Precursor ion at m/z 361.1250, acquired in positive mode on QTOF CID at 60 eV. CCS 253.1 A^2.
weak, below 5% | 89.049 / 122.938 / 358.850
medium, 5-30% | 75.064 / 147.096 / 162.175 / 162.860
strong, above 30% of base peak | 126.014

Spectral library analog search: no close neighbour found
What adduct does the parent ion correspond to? [M+Na]+
Which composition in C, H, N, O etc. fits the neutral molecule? C16H17F3N4O
Which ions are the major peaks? 126.014 C6H2F2N+
Annotated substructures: pyridine, piperidine, trifluoromethyl
In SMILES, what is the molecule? FC(F)(F)c1ccnc(N2CCCC(c3noc(C4CC4)n3)C2)c1
Identify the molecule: 2-[3-(5-cyclopropyl-1,2,4-oxadiazol-3-yl)piperidin-1-yl]-4-(trifluoromethyl)pyridine
